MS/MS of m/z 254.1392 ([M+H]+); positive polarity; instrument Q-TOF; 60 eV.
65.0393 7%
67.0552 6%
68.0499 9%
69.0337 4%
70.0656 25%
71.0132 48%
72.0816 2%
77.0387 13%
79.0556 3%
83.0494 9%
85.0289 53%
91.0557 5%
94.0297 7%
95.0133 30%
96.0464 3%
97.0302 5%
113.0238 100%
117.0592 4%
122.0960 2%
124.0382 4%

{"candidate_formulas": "C13H19NO4 (+2.0 ppm), C11H24FNS2 (-5.9 ppm), C14H20FNS (+7.4 ppm); 9 CHNOPSFCl formulas within 10 ppm", "formula": "C13H19NO4", "fragments": "113.0238 C5H5O3+, 85.0289 C4H5O2+, 71.0132 C3H3O2+", "smiles": "O=C(O)C1CC1C(=O)N(CC1CCOC1)C1CC1"}
